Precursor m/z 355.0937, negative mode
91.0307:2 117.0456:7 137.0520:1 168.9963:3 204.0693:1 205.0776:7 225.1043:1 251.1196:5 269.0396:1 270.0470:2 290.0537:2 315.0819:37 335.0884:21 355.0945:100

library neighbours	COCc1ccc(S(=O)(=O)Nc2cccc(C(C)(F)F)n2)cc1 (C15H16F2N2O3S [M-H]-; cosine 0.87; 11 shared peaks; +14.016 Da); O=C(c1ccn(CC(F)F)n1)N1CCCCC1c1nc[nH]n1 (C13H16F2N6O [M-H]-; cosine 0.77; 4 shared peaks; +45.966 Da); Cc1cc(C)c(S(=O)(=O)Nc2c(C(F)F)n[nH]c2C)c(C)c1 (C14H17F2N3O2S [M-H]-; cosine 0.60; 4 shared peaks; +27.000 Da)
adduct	[M-H]-
neutral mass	356.1006
candidate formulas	C16H18F2N2O3S (+1.0 ppm), C13H23Cl2FN4S (+1.5 ppm), C14H23F2O4PS (-3.6 ppm), C17H25O2PS2 (-6.7 ppm), C12H22Cl2F4N2O (-10.0 ppm); 113 CHNOPSFCl formulas within 10 ppm
formula	C16H18F2N2O3S
fragments	335.0884 C16H16FN2O3S-, 315.0819 C16H15N2O3S-, 117.0456 C7H5N2-
neutral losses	FH (hydrogen fluoride) to 335.0884
smiles	c1cc(COCC)cc(S(=O)(=O)Nc2cccc(C(C)(F)F)n2)c1
instrument	Bruker timsTOF Pro 2
collision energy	20/40/60 eV combined
ccs	177.6
